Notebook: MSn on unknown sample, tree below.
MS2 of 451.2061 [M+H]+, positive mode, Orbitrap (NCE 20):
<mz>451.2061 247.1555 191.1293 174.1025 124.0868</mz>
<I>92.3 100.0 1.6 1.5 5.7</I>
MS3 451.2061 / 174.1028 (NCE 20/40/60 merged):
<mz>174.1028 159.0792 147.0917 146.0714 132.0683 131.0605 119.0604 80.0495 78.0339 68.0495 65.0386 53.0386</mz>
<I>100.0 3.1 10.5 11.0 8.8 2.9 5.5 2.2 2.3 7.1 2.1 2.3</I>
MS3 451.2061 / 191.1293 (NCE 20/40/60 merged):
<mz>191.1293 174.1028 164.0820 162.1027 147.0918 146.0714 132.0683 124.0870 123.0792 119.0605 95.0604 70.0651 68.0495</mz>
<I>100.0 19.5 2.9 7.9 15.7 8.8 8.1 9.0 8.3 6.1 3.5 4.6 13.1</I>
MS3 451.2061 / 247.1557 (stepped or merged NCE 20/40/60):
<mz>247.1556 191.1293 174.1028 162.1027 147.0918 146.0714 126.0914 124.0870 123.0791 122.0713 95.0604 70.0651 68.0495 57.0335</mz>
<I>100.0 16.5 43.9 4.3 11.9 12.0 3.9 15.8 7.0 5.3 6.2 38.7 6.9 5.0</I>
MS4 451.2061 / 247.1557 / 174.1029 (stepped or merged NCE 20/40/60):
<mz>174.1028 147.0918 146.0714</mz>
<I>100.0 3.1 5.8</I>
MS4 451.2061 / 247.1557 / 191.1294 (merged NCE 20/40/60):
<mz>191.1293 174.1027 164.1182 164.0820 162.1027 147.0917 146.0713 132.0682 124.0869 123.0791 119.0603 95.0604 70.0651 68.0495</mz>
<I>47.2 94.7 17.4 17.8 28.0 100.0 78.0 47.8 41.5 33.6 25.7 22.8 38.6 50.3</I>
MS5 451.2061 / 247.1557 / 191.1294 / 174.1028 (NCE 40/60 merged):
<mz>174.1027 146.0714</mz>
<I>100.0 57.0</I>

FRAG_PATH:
C21H26F3N6O2+, minus C11H14F3N3O2 gives C10H12N3+
C21H26F3N6O2+, minus C11H11F3N2O2 gives C10H15N4+
C21H26F3N6O2+, minus C8H7F3N2O gives C13H19N4O+, minus C3H7NO gives C10H12N3+
C21H26F3N6O2+, minus C8H7F3N2O gives C13H19N4O+, minus C3H4O gives C10H15N4+, minus H3N gives C10H12N3+
So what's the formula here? C21H25F3N6O2
Structure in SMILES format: CCC(=O)N1CCC(Nc2ncnc3c2CN(c2cnc(OC)c(C(F)(F)F)c2)CC3)C1
Compound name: Leniolisib
